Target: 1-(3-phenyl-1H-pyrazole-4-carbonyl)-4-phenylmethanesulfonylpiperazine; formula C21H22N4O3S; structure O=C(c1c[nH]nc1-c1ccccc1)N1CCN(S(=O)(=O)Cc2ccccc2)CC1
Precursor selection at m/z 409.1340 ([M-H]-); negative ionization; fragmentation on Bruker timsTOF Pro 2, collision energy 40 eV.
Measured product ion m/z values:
114.048 5
143.061 7 <C9H7N2->
156.070 6
170.048 21
170.061 16
198.068 5 <C11H8N3O->
226.099 10 <C13H12N3O->
226.111 22 <C14H14N2O->
239.085 6 <C11H15N2O2S->
253.109 100 <C14H13N4O->
255.126 4 <C14H15N4O->
409.133 13 <C21H21N4O3S->
CCS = 206.3
